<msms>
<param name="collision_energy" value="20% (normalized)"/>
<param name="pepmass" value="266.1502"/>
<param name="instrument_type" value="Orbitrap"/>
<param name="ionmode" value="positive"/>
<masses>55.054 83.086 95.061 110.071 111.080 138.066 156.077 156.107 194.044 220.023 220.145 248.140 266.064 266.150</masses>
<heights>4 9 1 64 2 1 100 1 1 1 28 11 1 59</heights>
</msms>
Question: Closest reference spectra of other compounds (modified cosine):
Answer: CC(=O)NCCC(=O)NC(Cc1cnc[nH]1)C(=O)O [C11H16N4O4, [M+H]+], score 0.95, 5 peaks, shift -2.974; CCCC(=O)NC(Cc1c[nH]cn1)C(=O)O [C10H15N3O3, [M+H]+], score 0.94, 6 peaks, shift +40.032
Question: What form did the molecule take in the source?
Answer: [M+H]+
Question: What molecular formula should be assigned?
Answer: C13H19N3O3
Question: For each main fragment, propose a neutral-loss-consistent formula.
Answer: 248.140 C13H18N3O2+; 220.145 C12H18N3O+; 156.077 C6H10N3O2+; 110.071 C5H8N3+; 83.086 C6H11+
Question: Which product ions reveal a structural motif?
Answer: 110.071 = histidine immonium
Question: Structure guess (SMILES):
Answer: CC1(C)CC(C(=O)NC(Cc2cnc[nH]2)C(=O)O)C1
